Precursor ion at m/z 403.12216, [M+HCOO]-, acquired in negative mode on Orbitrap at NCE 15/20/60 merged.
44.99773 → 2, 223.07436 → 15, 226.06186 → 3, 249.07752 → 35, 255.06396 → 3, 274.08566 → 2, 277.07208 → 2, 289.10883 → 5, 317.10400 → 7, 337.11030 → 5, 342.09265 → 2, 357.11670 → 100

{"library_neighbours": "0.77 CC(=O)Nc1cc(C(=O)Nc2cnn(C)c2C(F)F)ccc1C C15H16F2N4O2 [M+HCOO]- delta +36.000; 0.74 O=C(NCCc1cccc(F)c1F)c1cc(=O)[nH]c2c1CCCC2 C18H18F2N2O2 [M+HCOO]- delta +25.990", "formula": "C18H16F2N4O2", "fragments": "357.11670 C18H15F2N4O2-, 317.10400 C18H13N4O2-, 249.07752 C14H9N4O-", "groups": "amide; benzene ring; pyridine; imidazole", "smiles": "Cn1c(=O)[nH]c2ncc(-c3cccc(C(=O)NC4(C(F)F)CC4)c3)cc21"}
